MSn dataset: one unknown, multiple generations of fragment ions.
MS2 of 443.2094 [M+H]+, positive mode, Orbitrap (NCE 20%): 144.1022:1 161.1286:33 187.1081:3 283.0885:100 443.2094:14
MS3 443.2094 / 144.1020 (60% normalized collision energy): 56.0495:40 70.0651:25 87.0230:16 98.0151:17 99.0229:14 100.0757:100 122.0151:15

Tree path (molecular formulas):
C23H28FN4O4+, minus C16H14FN3O2 gives C7H14NO2+
{"formula": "C23H27FN4O4", "smiles": "c1(C)c(C=C2C(=O)Nc3ccc(F)cc32)[nH]c(C)c1C(=O)NCC(O)CN1CCOCC1"}
